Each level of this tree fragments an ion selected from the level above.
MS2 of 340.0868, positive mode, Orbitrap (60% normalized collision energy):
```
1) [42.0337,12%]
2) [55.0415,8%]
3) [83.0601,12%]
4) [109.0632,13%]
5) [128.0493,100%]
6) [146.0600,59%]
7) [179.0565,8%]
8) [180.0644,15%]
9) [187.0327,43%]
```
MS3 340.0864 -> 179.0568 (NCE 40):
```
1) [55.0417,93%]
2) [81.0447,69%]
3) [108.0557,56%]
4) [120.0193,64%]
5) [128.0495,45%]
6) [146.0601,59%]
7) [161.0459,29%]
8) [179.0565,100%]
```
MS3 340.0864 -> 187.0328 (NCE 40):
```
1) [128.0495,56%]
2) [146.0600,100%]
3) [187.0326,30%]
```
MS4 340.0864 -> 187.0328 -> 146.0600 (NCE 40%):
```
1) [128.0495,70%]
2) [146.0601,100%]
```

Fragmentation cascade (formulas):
C16H14N5O2S+ -(C9H7NS)-> C7H7N4O2+
adduct	[M+H]+
formula	C16H13N5O2S
smiles	c12c(=O)[nH]c(=O)n(C)c1nc(Sc1ccc3ccccc3n1)n2C
